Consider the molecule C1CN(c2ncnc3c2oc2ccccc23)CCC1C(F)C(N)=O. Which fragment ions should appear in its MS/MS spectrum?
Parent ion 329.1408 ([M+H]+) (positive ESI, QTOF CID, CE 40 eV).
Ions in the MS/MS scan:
186.0673:24,198.0673:31
212.0828:7,250.0979:6
264.1136:8,281.1405:10
282.1250:48,329.1414:100
